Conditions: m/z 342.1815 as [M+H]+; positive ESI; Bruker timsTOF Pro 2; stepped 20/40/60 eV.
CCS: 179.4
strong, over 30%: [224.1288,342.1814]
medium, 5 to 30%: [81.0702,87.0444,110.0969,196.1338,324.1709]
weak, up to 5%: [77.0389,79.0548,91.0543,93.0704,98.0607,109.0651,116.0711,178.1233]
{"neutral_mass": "341.1739", "neutral_losses": "H2O (water) to 324.1709", "formula": "C19H23N3O3", "smiles": "O=C(O)CCCN1CC2CCCC2(c2nc(-c3ccccc3)no2)C1", "name": "4-[(3aS,6aS)-3a-(3-phenyl-1,2,4-oxadiazol-5-yl)-octahydrocyclopenta[c]pyrrol-2-yl]butanoic acid"}
